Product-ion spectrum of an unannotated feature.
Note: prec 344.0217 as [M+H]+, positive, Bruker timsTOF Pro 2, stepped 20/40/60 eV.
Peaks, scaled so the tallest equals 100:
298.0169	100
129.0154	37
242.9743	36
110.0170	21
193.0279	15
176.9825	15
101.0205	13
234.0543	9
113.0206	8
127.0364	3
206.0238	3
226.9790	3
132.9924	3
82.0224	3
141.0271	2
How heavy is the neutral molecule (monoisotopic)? 343.0138. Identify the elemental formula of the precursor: C11H10F4NO5S+. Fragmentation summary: 298.0169 C10H8F4NO3S+, 242.9743 C7H3F4O3S+. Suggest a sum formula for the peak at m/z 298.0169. C10H8F4NO3S+. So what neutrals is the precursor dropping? CH2O2 (formic acid (or H2O + CO)) to 298.0169. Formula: C11H9F4NO5S. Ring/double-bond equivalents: 6. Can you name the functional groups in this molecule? carboxylic acid; sulfonamide; benzene ring; trifluoromethyl; aryl fluoride. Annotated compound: (2S)-1-[2-fluoro-6-(trifluoromethoxy)benzenesulfonyl]azetidine-2-carboxylic acid. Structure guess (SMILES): O=C(O)C1CCN1S(=O)(=O)c1c(F)cccc1OC(F)(F)F.
